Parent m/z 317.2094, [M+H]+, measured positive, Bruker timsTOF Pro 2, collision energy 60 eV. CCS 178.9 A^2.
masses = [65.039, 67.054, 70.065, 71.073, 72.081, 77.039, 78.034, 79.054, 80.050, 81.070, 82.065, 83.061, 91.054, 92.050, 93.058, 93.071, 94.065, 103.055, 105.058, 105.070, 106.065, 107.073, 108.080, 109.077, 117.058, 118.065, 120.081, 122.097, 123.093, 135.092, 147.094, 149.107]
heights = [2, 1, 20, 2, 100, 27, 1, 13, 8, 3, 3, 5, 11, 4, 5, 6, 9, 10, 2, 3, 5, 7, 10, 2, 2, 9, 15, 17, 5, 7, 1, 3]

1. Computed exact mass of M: 316.2012
2. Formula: C16H24N6O
3. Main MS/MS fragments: 135.092 C8H11N2+, 123.093 C7H11N2+, 83.061 C4H7N2+, 72.081 C4H10N+, 70.065 C4H8N+
4. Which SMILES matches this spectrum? CN(C)CCn1nnc2c1CC(c1nc(C3(C)CC3)no1)CC2
